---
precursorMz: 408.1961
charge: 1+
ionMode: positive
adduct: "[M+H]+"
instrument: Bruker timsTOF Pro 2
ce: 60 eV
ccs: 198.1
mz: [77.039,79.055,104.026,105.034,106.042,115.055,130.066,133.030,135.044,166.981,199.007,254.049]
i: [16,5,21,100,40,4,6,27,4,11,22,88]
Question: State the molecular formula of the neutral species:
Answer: C20H29N3O4S
Question: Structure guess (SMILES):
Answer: COc1ccc(C(=O)N2CCC3(CCCN3C)CC2)cc1S(=O)(=O)NC1CC1
